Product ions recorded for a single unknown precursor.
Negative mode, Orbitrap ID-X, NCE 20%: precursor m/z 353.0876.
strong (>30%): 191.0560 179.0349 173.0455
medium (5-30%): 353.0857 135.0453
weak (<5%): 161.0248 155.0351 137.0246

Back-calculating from [M-H]-, 353.0876 + 1.0073 yields a neutral mass of 354.0949 Da.
Formula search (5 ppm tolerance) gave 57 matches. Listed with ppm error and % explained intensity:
C10H11FN10O4 0.0 ppm, 100%
C16H18O9 -0.6 ppm, 100%
C12H14F4N4O4 -0.7 ppm, 100%
C11H15N8O4P -1.4 ppm, 100%
C12H15ClN8O3 -1.9 ppm, 100%
Coverage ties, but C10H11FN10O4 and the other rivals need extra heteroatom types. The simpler C16H18O9 is right (-0.6 ppm; RDBE 8).
Reading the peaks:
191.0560 C7H11O6-, loss of a caffeoyl unit (C9H6O3); quinate
179.0349 C9H7O4-, loss of C7H10O5; caffeate
173.0455 C7H9O5-, loss of C9H8O4
155.0351 C7H7O4-, loss of C9H10O5
135.0453 C8H7O2-, loss of C8H10O7
Portions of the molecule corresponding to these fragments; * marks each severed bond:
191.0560 *OC1C(O)CC(O)(C(=O)O)CC1O
179.0349 *OC(=O)C=Cc1ccc(O)c(O)c1
173.0455 *C1C(O)CC(O)(C(=O)O)CC1O
135.0453 *C=Cc1ccc(O)c(O)c1
Note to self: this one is O=C(C=Cc1ccc(O)c(O)c1)OC1C(O)CC(O)(C(=O)O)CC1O, C16H18O9.
NPClassifier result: Shikimates and Phenylpropanoids > Phenylpropanoids (C6-C3) > Cinnamic acids and derivatives
Organism(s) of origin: Prunus domestica, Morus alba and 24 more
